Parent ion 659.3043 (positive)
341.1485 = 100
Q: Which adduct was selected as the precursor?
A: [2M+Na]+
Q: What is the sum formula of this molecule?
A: C17H22N2O4
Q: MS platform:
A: Bruker timsTOF Pro 2
Q: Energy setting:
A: 60 eV
Q: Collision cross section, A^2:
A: 249.0
